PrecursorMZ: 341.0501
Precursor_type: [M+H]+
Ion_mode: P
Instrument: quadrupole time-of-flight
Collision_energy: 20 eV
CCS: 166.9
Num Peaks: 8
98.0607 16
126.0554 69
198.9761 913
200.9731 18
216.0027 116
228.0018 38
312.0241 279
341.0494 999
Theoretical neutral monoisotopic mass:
340.0423
So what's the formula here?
C14H17BrN2O3
Major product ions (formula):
312.0241 C13H15BrNO3+, 216.0027 C8H11BrNO+, 198.9761 C8H8BrO+
Write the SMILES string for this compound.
COc1cc(Br)cc(CNC(=O)C2CCC(=O)NC2)c1
